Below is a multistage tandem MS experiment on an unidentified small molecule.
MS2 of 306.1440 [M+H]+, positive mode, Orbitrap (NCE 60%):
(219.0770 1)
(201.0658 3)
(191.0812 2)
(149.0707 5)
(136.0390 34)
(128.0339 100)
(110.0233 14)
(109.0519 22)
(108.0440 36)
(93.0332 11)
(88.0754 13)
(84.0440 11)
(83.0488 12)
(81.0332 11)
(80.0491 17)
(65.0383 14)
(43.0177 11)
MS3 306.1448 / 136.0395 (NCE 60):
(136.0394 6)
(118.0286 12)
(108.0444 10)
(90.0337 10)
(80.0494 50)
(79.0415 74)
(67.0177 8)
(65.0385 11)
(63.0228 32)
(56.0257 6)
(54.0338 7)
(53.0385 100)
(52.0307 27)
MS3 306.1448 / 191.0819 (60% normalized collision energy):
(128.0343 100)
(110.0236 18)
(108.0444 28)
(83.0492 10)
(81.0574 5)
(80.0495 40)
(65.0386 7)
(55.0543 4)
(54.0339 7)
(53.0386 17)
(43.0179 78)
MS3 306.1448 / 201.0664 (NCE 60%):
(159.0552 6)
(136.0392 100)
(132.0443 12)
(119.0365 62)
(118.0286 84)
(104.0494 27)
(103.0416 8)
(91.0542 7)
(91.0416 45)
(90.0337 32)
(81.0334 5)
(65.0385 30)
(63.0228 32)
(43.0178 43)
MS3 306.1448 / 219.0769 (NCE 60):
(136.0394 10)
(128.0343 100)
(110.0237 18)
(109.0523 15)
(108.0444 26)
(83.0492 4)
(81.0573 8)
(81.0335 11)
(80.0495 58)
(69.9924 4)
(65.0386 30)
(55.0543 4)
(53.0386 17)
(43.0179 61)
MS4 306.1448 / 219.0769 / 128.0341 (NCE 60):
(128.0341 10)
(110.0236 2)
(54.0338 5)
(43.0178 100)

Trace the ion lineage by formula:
C15H20N3O4+, minus C8H14N2O2 gives C7H6NO2+
C15H20N3O4+, minus C5H9NO2 gives C10H11N2O2+
C15H20N3O4+, minus C4H11NO2 gives C11H9N2O2+
C15H20N3O4+, minus C4H9NO gives C11H11N2O3+
formula: C15H19N3O4
smiles: Cc1cc(C(=O)NCC(c2ccco2)N2CCOCC2)no1
